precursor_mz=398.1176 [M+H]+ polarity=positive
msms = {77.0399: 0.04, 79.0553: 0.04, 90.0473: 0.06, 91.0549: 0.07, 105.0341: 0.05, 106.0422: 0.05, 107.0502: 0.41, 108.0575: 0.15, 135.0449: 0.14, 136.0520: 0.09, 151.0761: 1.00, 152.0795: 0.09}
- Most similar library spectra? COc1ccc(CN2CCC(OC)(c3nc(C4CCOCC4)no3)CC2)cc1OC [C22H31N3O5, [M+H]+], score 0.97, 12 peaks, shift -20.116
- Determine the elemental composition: C20H19N3O4S
- Characteristic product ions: 107.0502 = hydroxybenzyl, 91.0549 = benzyl/tropylium, 77.0399 = phenyl
- What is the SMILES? COc1ccc(CNc2nc(-c3ccc4c(c3)NC(=O)CO4)cs2)cc1OC
- Give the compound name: 6-(2-{[(3,4-dimethoxyphenyl)methyl]amino}-1,3-thiazol-4-yl)-3,4-dihydro-2H-1,4-benzoxazin-3-one
- Instrument: Bruker timsTOF Pro 2
- Energy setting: 60 eV
- CCS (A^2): 187.2
